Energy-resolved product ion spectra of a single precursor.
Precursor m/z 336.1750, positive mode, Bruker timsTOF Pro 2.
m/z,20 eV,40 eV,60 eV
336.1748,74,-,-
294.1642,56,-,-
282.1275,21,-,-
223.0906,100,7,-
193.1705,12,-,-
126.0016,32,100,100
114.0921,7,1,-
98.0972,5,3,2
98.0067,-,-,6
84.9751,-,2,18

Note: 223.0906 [C11H15N2OS+] is the top peak at low CE, replaced by 126.0016 [C5H4NOS+] once the energy is high.
- Adduct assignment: [M+H]+
- Determine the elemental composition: C17H25N3O2S
- What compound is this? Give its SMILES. CC(=O)N(C1CCC1)C1CCCN(C(=O)c2csnc2C)CC1
- Compound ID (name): N-cyclobutyl-N-[1-(3-methyl-1,2-thiazole-4-carbonyl)azepan-4-yl]acetamide
